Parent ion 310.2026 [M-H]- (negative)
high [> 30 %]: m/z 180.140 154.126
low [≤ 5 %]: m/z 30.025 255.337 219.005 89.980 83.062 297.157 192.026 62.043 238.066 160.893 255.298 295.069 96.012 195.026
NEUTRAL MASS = 311.2097
FORMULA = C17H29NO4
PRECURSOR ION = C17H28NO4-
GROUPS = carboxylic acid, amide
NAME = 3-[2-cycloheptyl-N-(oxan-4-yl)acetamido]propanoic acid
SMILES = O=C(O)CCN(C(=O)CC1CCCCCC1)C1CCOCC1
INSTRUMENT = Bruker timsTOF Pro 2
COLLISION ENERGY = 60 eV
CCS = 192.8
